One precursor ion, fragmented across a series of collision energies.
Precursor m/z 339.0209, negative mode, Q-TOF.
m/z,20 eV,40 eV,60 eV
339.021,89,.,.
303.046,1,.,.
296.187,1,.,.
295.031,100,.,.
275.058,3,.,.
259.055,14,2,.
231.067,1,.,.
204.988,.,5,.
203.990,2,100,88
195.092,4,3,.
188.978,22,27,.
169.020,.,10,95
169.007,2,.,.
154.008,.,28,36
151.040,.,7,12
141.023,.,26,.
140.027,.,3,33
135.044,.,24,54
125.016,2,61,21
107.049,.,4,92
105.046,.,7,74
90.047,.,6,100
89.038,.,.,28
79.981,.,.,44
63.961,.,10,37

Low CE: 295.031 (C13H12ClN2O2S-) most intense. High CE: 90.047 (C7H6-) most intense.
Which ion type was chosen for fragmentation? [M-H]-
Determine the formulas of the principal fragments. 295.031 C13H12ClN2O2S-; 259.055 C13H11N2O2S-; 135.044 C8H7O2-; 107.049 C7H7O-; 105.046 C6H5N2-; 90.047 C7H6-; 89.038 C7H5-; 79.981 H2NO2S-
What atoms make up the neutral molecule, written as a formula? C14H13ClN2O4S
Q: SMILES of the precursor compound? Cc1cc(C(=O)O)ccc1S(=O)(=O)NCc1cc(Cl)ccn1
